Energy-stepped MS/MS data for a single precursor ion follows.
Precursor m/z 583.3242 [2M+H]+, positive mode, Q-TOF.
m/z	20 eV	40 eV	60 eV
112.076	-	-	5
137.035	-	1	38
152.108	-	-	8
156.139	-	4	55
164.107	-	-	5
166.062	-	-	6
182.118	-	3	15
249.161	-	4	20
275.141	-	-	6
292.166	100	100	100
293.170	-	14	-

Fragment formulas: 292.166 C15H22N3O3+, 249.161 C14H21N2O2+, 182.118 C10H16NO2+, 156.139 C9H18NO+, 137.035 C6H5N2O2+
Elemental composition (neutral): C15H21N3O3
Structural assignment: CC1N(C(=O)c2cc(C(N)=O)c[nH]2)CCC12CCOCC2
